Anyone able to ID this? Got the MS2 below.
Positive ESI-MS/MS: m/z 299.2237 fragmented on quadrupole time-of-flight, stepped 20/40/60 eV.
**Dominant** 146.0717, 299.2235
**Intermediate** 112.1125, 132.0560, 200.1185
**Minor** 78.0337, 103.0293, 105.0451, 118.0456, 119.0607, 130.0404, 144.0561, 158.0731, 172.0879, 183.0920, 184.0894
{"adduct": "[M+H]+", "formula": "C18H26N4", "groups": "tertiary amine; aniline nitrogen; nitrile; pyridine; piperidine", "smiles": "CC1CCCCN1CC1CCCN(c2cnccc2C#N)C1"}
